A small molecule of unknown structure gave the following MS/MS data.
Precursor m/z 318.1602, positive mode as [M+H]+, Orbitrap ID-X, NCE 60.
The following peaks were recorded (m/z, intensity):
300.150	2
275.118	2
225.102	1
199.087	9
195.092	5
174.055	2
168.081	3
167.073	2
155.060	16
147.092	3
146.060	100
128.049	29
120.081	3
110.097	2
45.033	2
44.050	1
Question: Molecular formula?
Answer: C20H19N3O
Question: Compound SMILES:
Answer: O=C(c1ccc2ccccc2n1)N1CCN(c2ccccc2)CC1
Question: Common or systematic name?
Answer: 2-[(4-phenyl-1-piperazinyl)carbonyl]quinoline
